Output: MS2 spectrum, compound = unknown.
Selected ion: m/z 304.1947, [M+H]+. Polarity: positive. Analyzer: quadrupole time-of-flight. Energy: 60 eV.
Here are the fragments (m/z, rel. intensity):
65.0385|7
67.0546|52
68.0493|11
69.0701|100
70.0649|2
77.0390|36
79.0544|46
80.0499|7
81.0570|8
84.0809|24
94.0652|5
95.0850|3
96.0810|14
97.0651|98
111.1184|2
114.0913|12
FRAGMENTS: 97.0651 C6H9O+; 69.0701 C5H9+; 67.0546 C5H7+
FORMULA: C15H29NO3S
RDBE: 2
GROUPS: sulfone; secondary amine
SMILES: C1COCCC1(CNC1CCCC(C)C1C)S(C)(=O)=O
